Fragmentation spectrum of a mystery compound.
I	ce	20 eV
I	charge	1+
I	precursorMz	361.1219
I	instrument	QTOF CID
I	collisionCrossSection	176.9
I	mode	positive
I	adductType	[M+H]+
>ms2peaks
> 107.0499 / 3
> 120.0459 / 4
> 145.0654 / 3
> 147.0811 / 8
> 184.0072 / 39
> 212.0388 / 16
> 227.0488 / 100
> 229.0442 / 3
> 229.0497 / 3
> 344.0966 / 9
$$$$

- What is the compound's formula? C18H20N2O4S
- Compound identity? 4-[methyl({[4-(prop-2-en-1-yloxy)phenyl]methyl})sulfamoyl]benzamide
- Translate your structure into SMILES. C=CCOc1ccc(CN(C)S(=O)(=O)c2ccc(C(N)=O)cc2)cc1
